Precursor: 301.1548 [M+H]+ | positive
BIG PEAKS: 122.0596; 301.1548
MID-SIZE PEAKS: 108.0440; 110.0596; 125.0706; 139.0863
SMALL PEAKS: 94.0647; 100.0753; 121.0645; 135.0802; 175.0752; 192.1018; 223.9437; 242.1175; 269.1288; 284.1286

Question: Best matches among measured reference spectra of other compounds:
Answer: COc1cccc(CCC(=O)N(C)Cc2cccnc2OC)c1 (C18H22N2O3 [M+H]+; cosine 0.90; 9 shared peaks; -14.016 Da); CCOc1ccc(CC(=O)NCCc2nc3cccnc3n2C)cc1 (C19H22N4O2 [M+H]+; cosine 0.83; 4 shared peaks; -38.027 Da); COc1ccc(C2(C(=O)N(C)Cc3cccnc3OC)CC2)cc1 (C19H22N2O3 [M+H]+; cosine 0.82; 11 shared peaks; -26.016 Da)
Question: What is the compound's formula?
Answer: C17H20N2O3
Question: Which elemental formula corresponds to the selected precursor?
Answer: C17H21N2O3+
Question: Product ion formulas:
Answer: 139.0863 C7H11N2O+; 125.0706 C6H9N2O+; 122.0596 C7H8NO+; 110.0596 C6H8NO+; 108.0440 C6H6NO+
Question: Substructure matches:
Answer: amide; methoxy; benzene ring; pyridine
Question: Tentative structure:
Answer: C(Cc1ccc(OC)cc1)C(=O)NCc1cccnc1OC
Question: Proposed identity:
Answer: 3-(4-methoxyphenyl)-N-[(2-methoxypyridin-3-yl)methyl]propanamide
Question: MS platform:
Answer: Orbitrap ID-X
Question: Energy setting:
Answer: 20% (normalized)
